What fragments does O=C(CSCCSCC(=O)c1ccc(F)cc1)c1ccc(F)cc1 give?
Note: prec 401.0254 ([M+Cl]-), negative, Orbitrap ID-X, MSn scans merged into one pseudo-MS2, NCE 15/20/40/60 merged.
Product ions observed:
95.0299	69
127.0019	10
137.0398	16
154.9967	26
198.9684	100
